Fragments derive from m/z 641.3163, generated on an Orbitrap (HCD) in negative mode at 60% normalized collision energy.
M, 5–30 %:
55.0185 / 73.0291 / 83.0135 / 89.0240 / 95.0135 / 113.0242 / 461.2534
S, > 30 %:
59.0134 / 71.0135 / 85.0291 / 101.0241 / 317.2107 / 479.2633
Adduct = [M-H]-
Neutral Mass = 642.3251
Neutral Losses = C6H10O5 (an anhydrohexose) to 479.2633
Diagnostic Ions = 113.0242 = hexuronic-acid or hexose ring fragment, 59.0134 = acetate or sugar cross-ring ion
Formula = C32H50O13
Smiles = C=C1CC23CCC4C(C)(C(=O)O)CCCC4(C)C2CCC1(OC1OC(CO)C(O)C(O)C1OC1OC(CO)C(O)C(O)C1O)C3
Name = Steviolbioside
